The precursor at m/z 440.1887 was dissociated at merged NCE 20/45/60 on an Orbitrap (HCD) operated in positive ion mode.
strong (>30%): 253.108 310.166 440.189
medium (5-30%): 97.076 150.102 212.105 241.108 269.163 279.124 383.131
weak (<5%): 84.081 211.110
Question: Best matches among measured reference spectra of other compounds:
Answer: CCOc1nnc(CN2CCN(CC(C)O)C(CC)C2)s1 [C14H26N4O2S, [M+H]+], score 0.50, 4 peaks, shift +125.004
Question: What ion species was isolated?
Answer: [M+H]+
Question: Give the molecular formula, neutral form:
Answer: C23H23F2N5O2
Question: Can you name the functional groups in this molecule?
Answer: amide; tertiary amine; benzene ring; piperazine; aryl fluoride
Question: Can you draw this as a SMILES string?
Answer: CN1CCN(c2ccc(-c3cccc(NC(=O)COc4ccc(F)cc4F)c3)nn2)CC1
